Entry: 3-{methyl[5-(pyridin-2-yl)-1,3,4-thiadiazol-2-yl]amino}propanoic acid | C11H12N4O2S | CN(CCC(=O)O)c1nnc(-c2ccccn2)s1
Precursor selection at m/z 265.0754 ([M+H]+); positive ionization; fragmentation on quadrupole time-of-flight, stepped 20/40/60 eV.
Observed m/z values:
5-30%	78.0342, 105.0450
30-100%	104.0373, 162.0127, 193.0553, 205.0554, 247.0655, 265.0762
